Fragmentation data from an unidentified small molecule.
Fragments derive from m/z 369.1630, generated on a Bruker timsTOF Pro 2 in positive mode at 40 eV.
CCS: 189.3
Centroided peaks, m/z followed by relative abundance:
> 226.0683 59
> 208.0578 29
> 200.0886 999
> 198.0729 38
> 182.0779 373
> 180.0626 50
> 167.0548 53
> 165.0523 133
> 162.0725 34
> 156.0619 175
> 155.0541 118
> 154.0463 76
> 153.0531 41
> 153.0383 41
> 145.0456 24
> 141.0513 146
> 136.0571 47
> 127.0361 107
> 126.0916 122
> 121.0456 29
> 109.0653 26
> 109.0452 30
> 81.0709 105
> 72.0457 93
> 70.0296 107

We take [M+H]+, so the intact neutral weighs 369.1630 - 1.0073 = 368.1557 Da.
formula_candidates=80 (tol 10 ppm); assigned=C18H22F2N2O4; error=+2.6 ppm; rdbe=8
Interpretation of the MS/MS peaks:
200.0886 C10H12F2NO+, loss of C8H11NO3
182.0779 C10H10F2N+, loss of C8H13NO4
165.0523 C10H7F2+, loss of C8H16N2O4
156.0619 C8H8F2N+, loss of C10H15NO4
155.0541 C8H7F2N+, loss of C10H16NO4
141.0513 C8H7F2+, loss of C10H16N2O4
126.0916 C7H12NO+, loss of C11H11F2NO3
Conclusion: 4-{[2-(3,4-difluorophenyl)morpholine-4-carbonyl]amino}cyclohexane-1-carboxylic acid, C18H22F2N2O4, c1(F)cc(C2CN(C(=O)NC3CCC(C(=O)O)CC3)CCO2)ccc1F.
